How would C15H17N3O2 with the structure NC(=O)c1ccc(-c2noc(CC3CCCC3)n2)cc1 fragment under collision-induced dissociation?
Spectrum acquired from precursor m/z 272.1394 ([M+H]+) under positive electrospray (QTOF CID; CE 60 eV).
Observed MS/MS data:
77.0393	250	C6H5+
83.0853	139	C6H11+
88.0308	999	C7H4+
90.0345	137	C6H4N+
91.0551	54
92.0492	44	C6H6N+
102.0335	97	C7H4N+
103.0421	40	C7H5N+
104.0494	179	C7H6N+
118.0291	208	C7H4NO+
118.0528	49	C7H6N2+
129.0452	34	C8H5N2+
130.0295	49	C8H4NO+
145.0387	86	C8H5N2O+
146.0238	494
146.0357	155
